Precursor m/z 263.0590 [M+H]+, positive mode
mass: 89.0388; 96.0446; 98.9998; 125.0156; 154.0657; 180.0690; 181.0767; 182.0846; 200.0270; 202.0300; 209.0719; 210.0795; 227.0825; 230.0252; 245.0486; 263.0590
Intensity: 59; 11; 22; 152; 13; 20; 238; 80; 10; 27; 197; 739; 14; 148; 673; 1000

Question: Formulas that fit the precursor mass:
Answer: C8H14ClF3N2S (-0.4 ppm), C7H15FO7S (-2.0 ppm), C11H10N4O2S (-2.8 ppm), C13H11ClN2O2 (+3.1 ppm), C12H16Cl2O2 (-3.9 ppm); 18 CHNOPSFCl formulas within 5 ppm
Question: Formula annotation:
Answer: C13H11ClN2O2
Question: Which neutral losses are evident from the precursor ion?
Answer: H2O (water) to 245.0486
Question: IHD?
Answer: 9
Question: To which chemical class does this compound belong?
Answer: Pyridinecarboxylic acids and derivatives
Question: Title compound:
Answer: Clonixin
Question: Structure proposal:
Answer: Cc1c(Cl)cccc1Nc1ncccc1C(=O)O
Question: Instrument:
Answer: Orbitrap ID-X
Question: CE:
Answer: merged NCE 20/45/60
